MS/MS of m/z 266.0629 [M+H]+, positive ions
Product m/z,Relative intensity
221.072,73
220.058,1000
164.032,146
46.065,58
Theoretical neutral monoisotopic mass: 265.0562
Formula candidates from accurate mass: C8H15N3O3S2 (+0.5 ppm), C10H10F3NO4 (-2.1 ppm), C13H9F2NO3 (+2.2 ppm); 14 CHNOPSFCl formulas within 5 ppm
Deduce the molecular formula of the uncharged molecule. C10H10F3NO4
Determine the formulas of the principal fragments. 220.058 C9H9F3NO2+; 164.032 C6H5F3NO+
Functional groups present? carboxylic acid; alcohol; pyridine; trifluoromethyl
Putative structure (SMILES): CC(O)(Cn1cc(C(F)(F)F)ccc1=O)C(=O)O
MS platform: Orbitrap ID-X
Energy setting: NCE 30%
